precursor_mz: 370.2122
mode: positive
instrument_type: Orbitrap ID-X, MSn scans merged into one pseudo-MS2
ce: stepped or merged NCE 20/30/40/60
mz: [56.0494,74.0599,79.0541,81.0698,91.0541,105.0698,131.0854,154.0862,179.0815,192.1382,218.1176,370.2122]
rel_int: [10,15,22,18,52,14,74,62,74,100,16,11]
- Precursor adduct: [M+H]+
- Give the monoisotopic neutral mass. 369.2052
- formula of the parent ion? C21H28N3O3+
- Main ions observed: 192.1382 C12H18NO+; 179.0815 C9H11N2O2+; 131.0854 C10H11+
- Note: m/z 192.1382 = C12H18NO+
- What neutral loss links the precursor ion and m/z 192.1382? C9H10N2O2
- Do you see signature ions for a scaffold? 91.0541 = benzyl/tropylium
- Formula: C21H27N3O3
- Determine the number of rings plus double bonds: 10
- Substructure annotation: urea, benzene ring, morpholine
- Deduced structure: O=C(NCc1noc2c1CCCC2)N1CCOC(CCc2ccccc2)C1
- Name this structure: 2-(2-phenylethyl)-N-[(4,5,6,7-tetrahydro-1,2-benzoxazol-3-yl)methyl]morpholine-4-carboxamide
